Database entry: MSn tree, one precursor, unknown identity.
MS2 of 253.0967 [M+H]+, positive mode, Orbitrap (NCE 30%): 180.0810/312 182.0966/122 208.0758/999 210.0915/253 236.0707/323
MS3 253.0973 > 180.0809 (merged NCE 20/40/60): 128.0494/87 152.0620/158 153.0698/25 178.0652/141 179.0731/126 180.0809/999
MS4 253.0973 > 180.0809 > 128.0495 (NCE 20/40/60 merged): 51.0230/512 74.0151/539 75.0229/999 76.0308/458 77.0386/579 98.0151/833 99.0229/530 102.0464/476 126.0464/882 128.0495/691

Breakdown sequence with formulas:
C15H13N2O2+ -(C2H3NO2)-> C13H10N+ -(C4H4)-> C9H6N+
Best-fit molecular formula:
C15H12N2O2
Based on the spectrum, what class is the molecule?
Organoheterocyclic compounds > Benzazepines > Dibenzazepines
Proper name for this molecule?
Oxcarbazepine
Annotation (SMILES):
NC(=O)N1c2ccccc2CC(=O)c2ccccc21
